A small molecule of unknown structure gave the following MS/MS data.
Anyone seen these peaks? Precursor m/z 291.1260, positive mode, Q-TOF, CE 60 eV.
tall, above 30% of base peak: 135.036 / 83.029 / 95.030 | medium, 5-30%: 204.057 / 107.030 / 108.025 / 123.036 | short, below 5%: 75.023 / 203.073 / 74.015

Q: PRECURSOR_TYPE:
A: [M+H]+
Q: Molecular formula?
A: C14H15FN4O2
Q: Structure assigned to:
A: 3-[1-(4-fluorophenyl)-5-methyl-1H-1,2,4-triazole-3-carbonyl]-1,3-oxazinane
Q: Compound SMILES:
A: Cc1nc(C(=O)N2CCCOC2)nn1-c1ccc(F)cc1
